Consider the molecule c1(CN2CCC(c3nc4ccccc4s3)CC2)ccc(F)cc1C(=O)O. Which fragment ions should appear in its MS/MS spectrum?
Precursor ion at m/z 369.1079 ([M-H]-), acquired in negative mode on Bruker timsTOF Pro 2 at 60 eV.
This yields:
strong (>30%): 95.0299 [C6H4F-] 134.0070 [C7H4NS-] 148.0220 [C8H6NS-] 134.0415 [C8H5FN-] 215.0649 [C12H11N2S-]
medium (5-30%): 123.0144 148.0572 [C9H7FN-] 124.0223
